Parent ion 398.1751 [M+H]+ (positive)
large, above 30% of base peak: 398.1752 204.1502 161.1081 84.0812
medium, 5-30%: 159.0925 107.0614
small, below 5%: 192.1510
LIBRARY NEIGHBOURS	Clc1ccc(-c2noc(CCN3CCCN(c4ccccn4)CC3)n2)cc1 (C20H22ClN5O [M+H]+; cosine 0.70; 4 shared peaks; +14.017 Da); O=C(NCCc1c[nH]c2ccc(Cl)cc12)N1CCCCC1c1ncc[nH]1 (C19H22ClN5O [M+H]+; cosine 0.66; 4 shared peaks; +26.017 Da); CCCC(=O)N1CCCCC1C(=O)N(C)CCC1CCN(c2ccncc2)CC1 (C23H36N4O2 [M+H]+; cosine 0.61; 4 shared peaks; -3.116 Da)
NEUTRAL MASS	397.1669
CANDIDATE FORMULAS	C11H27N9O3S2 (0.0 ppm), C21H24ClN5O (+2.2 ppm), C14H26F2N5O4P (-3.1 ppm), C15H25F2N3O7 (+4.4 ppm); 98 CHNOPSFCl formulas within 10 ppm
FORMULA	C21H24ClN5O
PRECURSOR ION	C21H25ClN5O+
FRAGMENTS	204.1502 C12H18N3+, 161.1081 C10H13N2+, 84.0812 C5H10N+
SMILES	CN(CCc1nc(-c2ccc(Cl)cc2)no1)C1CCN(c2ccccn2)CC1
INSTRUMENT	Bruker timsTOF Pro 2
COLLISION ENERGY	20 eV
CCS	185.0
